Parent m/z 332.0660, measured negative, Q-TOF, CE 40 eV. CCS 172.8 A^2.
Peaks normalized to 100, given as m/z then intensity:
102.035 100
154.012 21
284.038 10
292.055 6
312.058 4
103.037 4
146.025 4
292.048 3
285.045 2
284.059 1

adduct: [M-H]-
neutral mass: 333.0725
formula: C16H10F3N3O2
rdbe: 12
groups: amide; benzene ring; aryl fluoride
smiles: Cn1nc(C(=O)Nc2ccc(F)c(F)c2F)c2ccccc2c1=O
